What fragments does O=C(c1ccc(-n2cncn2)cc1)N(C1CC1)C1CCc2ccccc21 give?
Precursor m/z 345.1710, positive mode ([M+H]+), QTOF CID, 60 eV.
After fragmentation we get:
145.064 (100) 131.061 (12) 118.053 (8) 117.045 (8) 213.077 (5) 172.087 (5) 91.042 (4) 229.109 (4)
Collision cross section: 196.8
